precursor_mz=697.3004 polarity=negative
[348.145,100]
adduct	[2M-H]-
formula	C18H23NO6
instrument	Bruker timsTOF Pro 2
collision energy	20 eV
ccs	258.0
